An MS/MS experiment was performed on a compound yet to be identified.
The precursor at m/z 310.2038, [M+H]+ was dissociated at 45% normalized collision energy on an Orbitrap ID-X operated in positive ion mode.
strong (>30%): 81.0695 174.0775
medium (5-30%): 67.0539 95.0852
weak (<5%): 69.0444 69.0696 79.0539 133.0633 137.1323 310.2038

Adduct [M+H]+ -> M = 310.2038 - 1.0073 = 309.1965 Da
Mass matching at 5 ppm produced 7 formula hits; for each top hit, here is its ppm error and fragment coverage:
C15H24FN5O +0.1 ppm, 43%
C17H28ClN3 -2.1 ppm, 43%
C18H23N5 +3.8 ppm, 100%
Anyone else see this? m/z 174.0775 fits C8H8N5+ from C18H23N5 but nothing from C17H28ClN3.
best_formula=C18H23N5 ppm_error=+3.8 rdbe=10
Fragment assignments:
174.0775 C8H8N5+, loss of C10H16
95.0852 C7H11+, loss of C11H13N5
81.0695 C6H9+, loss of C12H15N5
67.0539 C5H7+, loss of C13H17N5
Rough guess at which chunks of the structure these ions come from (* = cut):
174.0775 *Nc1nccc(-c2cnccn2)n1
81.0695 *C1CCCCC1*
Formula C18H23N5 - structure c1cnc(-c2ccnc(NC3CCC4CCCCC4C3)n2)cn1.
